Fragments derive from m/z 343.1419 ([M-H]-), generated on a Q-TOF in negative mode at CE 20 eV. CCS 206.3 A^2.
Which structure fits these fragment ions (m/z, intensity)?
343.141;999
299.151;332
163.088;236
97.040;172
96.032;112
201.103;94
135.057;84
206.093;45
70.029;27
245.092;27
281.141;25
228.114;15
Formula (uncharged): C17H20N4O4. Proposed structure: CCc1nc(C2(NC(=O)c3ccc(C(=O)O)c(C)n3)CCCC2)no1. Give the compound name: 6-{[1-(5-ethyl-1,2,4-oxadiazol-3-yl)cyclopentyl]carbamoyl}-2-methylpyridine-3-carboxylic acid.
